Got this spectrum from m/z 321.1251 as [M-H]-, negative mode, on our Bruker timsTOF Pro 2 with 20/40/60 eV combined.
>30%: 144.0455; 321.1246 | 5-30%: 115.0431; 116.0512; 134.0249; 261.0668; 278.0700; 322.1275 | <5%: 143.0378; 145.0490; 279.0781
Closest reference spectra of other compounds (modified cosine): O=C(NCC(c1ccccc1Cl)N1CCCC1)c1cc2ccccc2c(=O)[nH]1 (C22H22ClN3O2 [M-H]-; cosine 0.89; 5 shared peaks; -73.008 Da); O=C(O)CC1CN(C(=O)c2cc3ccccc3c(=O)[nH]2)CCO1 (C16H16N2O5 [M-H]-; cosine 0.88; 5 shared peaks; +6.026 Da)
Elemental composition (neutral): C19H18N2O3
Can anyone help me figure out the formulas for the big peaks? 144.0455 C9H6NO-, 134.0249 C7H4NO2-, 115.0431 C8H5N-
What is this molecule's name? 1-oxo-N-(2-propoxyphenyl)-1,2-dihydroisoquinoline-3-carboxamide
Proposed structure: CCCOc1ccccc1NC(=O)c1cc2ccccc2c(=O)[nH]1
